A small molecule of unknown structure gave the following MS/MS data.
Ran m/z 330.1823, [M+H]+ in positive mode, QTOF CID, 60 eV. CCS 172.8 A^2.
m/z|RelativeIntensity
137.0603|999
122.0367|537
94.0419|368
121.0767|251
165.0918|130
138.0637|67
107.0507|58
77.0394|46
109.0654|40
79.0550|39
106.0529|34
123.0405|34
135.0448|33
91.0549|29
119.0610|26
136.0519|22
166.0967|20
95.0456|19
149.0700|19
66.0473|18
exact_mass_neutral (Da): 329.1739. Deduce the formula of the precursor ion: C18H24N3O3+. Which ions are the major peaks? 165.0918 C10H13O2+; 137.0603 C8H9O2+; 121.0767 C7H9N2+; 107.0507 C7H7O+; 77.0394 C6H5+. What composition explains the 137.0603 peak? C8H9O2+. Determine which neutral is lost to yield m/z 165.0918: C8H11N3O. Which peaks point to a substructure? 107.0507 = hydroxybenzyl; 91.0549 = benzyl/tropylium; 77.0394 = phenyl. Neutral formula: C18H23N3O3. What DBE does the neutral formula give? 9. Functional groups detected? amide, methoxy, benzene ring, imidazole. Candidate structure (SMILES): CCOc1cc(CNC(=O)C2CCn3ccnc3C2)ccc1OC. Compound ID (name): N-[(3-ethoxy-4-methoxyphenyl)methyl]-5H,6H,7H,8H-imidazo[1,2-a]pyridine-7-carboxamide.
